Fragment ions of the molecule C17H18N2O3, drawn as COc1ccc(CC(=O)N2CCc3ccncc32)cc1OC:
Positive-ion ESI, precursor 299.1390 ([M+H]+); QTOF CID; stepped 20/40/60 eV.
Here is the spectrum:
S 30-100%: [299.1396 121.0766]
M 5-30%: [283.1077 151.0759 93.0577 119.0605 120.0682 107.0495 94.0652]
W 0-5%: [255.1127 135.0447 137.0600 104.0499]
CCS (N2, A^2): 176.0
